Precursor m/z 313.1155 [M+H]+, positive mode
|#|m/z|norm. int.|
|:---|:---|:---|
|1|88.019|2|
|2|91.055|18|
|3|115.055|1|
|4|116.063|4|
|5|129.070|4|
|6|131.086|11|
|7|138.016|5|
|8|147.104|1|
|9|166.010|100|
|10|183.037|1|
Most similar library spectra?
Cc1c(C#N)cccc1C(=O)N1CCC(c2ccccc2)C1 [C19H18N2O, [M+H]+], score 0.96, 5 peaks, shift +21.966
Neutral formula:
C18H14F2N2O
Label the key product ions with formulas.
166.010 C8H2F2NO+, 138.016 C7H2F2N+, 129.070 C10H9+, 116.063 C9H8+
IHD?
12
Annotated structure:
c1ccc(CC2(NC(=O)c3c(F)cc(C#N)cc3F)CC2)cc1
MS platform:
Bruker timsTOF Pro 2
Energy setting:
40 eV
Collision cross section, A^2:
169.6
